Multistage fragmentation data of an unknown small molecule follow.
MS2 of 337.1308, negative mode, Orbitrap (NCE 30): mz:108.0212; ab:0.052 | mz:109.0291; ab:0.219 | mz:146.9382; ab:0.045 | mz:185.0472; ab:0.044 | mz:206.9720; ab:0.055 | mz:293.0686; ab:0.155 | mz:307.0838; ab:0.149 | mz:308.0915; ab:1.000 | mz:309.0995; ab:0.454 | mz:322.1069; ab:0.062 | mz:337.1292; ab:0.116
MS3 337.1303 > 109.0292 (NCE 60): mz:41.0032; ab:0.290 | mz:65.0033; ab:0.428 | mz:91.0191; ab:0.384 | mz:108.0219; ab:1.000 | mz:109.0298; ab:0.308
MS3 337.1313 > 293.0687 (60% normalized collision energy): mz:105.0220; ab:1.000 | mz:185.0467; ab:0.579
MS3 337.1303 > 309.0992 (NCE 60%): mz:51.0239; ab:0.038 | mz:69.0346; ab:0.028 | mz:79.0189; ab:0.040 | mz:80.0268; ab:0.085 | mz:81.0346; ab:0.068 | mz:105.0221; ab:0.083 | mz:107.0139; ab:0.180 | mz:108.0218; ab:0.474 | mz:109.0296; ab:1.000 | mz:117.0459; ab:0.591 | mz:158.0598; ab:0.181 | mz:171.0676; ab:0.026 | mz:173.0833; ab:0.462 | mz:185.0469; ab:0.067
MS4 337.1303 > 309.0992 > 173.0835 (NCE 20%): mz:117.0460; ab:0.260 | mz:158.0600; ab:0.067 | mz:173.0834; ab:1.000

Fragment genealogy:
C18H17N4O3- -(C3H8)-> C15H9N4O3-
C18H17N4O3- -(C2H4)-> C16H13N4O3-
Precursor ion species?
[M-H]-
What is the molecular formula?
C18H18N4O3
SMILES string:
CCOc1ccc(C(=O)Nc2cccc(-c3ncn[nH]3)c2)cc1OC
